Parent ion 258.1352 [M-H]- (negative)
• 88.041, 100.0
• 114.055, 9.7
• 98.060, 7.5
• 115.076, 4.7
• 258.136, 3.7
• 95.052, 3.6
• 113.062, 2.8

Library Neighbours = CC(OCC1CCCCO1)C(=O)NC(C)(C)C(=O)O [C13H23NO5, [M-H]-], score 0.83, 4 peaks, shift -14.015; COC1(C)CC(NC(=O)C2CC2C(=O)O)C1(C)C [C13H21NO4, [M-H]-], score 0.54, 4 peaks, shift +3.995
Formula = C12H21NO5
Fragments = 115.076 C6H11O2-, 114.055 C5H8NO2-, 98.060 C5H8NO-, 95.052 C6H7O-, 88.041 C3H6NO2-
Smiles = CC(NC(=O)C(C)OCC1CCCCO1)C(=O)O
Name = (2R)-2-{2-[(oxan-2-yl)methoxy]propanamido}propanoic acid
Instrument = Bruker timsTOF Pro 2
Collision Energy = 40 eV
Ccs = 165.2
